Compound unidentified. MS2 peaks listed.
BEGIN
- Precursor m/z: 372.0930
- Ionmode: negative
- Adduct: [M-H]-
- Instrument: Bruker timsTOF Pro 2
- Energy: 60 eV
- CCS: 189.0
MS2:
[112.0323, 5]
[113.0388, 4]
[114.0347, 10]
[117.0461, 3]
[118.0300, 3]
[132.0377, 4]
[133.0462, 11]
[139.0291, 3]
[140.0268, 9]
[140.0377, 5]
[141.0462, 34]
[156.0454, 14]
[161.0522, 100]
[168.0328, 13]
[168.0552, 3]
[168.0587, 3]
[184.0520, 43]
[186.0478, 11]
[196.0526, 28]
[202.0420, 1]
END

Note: [M-H]- assumed; M = 372.0930 + 1.0073 = 373.1003 Da.
Accurate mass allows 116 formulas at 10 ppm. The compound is C19H17ClFN3O2 (+2.5 ppm, 12 rings plus double bonds).
Breaking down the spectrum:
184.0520 C10H6N3O-, loss of C9H10ClFO
168.0587 C9H11ClN-, loss of C10H5FN2O2
161.0522 C9H6FN2-, loss of C10H10ClNO2
156.0454 C10H6NO-, loss of C9H10ClFN2O
141.0462 C9H5N2-, loss of C10H11ClFNO2
114.0347 C8H4N-, loss of C11H12ClFN2O2
113.0388 C9H5-, loss of C10H11ClFN3O2
These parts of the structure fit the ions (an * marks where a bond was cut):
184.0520 *NC(=O)c1c[nH]nc1-c1ccccc1*
168.0587 *CC(CN*)c1cccc(Cl)c1
161.0522 *c1c[nH]nc1-c1ccccc1F
141.0462 *c1ccccc1-c1n[nH]cc1*
Annotation: C(=O)(NCC(CO)c1cccc(Cl)c1)c1c[nH]nc1-c1ccccc1F, C19H17ClFN3O2
